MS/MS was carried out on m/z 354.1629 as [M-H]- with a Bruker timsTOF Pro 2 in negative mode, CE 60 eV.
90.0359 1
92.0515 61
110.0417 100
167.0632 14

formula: C20H22FN3O2
fragments: 167.0632 C8H8FN2O-, 110.0417 C6H5FN-
smiles: O=C(CN1CCC(C(=O)Nc2ccccc2)CC1)Nc1ccc(F)cc1
